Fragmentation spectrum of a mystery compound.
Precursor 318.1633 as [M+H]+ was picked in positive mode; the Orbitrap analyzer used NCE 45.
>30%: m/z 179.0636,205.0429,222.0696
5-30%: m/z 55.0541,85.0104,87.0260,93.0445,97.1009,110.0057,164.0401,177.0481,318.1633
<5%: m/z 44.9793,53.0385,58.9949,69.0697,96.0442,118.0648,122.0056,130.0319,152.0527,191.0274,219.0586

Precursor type [M+H]+; M(neutral) = 318.1633 - 1.0073 = 317.1560 Da.
The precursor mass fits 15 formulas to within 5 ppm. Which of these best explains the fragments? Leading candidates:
C17H23N3OS -0.5 ppm, 100%
C16H25ClFNO2 +0.8 ppm, 84%
C9H25ClFN7S -1.4 ppm, 48%
C14H24FN3O2S -4.1 ppm, 63%
C10H20FN9S +4.4 ppm, 67%
Only C17H23N3OS explains m/z 110.0057, assigning it to C5H4NS+; C16H25ClFNO2 does not.
Taking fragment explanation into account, C17H23N3OS ranks highest (-0.5 ppm; RDBE 8).
Assign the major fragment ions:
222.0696 C10H12N3OS+, loss of C7H12
205.0429 C10H9N2OS+, loss of C7H15N
179.0636 C9H11N2S+, loss of C8H13NO
177.0481 C9H9N2S+, loss of C8H15NO
164.0401 C8H8N2S+, loss of C9H16NO
122.0056 C6H4NS+, loss of C11H20N2O
110.0057 C5H4NS+, loss of C12H20N2O
97.1009 C7H13+, loss of C10H11N3OS
55.0541 C4H7+, loss of C13H17N3OS
Cleavage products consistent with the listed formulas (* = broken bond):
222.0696 *NC(=O)c1sc(-n2cccc2)nc1CC
205.0429 *C(=O)c1sc(-n2cccc2)nc1CC
179.0636 *c1sc(-n2cccc2)nc1CC
177.0481 *c1sc(-n2cccc2)nc1CC
The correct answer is 4-ETHYL-N-(4-METHYLCYCLOHEXYL)-2-(1H-PYRROL-1-YL)-1,3-THIAZOLE-5-CARBOXAMIDE, C17H23N3OS, SMILES C1(C)CCC(NC(=O)c2sc(-n3cccc3)nc2CC)CC1.
